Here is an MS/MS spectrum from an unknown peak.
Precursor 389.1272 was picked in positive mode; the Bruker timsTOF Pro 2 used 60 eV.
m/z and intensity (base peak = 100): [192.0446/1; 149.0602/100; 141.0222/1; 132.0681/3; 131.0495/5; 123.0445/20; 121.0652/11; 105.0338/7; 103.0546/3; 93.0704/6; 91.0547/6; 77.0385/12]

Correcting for [M+H]+, the parent compound comes out at 389.1272 - 1.0073 = 388.1199 Da.
Formula: C20H21ClN2O4, +2.4 ppm, RDBE 11 (one of 149 candidates at 10 ppm).
Assigned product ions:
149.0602 C9H9O2+, loss of C11H13ClN2O2
131.0495 C9H7O+, loss of C11H15ClN2O3
123.0445 C7H7O2+, loss of C13H15ClN2O2
121.0652 C8H9O+, loss of C12H13ClN2O3
105.0338 C7H5O+, loss of C13H17ClN2O3
103.0546 C8H7+, loss of C12H15ClN2O4
93.0704 C7H9+, loss of C13H13ClN2O4
91.0547 C7H7+, loss of C13H15ClN2O4; benzyl/tropylium
77.0385 C6H5+, loss of C14H17ClN2O4; phenyl
Each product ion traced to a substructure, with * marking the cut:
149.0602 *Cc1ccc2c(c1)OCCO2
What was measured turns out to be O=C(Cc1ccc2c(c1)OCCO2)Nc1cc(Cl)ccc1N1CCOCC1, i.e. C20H21ClN2O4.
